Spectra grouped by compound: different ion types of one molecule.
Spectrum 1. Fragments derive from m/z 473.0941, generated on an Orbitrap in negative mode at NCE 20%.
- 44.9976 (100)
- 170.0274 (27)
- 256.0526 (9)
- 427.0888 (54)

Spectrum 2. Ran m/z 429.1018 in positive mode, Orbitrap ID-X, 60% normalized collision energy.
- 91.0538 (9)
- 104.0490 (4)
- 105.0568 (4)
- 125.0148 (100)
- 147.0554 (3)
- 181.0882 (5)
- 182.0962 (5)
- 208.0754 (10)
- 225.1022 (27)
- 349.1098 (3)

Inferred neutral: 428.0959 from 473.0941 as [M+HCOO]-; 428.0945 from 429.1018 as [M+H]+
Which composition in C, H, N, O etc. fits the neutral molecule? C22H21ClN2O3S. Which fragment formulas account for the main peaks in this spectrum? from the [M+HCOO]- precursor, 427.0888 C22H20ClN2O3S-; 256.0526 C15H11ClNO-; 170.0274 C7H8NO2S-. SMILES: CS(=O)(=O)N(Cc1ccc(C(=O)NCc2ccccc2Cl)cc1)c1ccccc1.
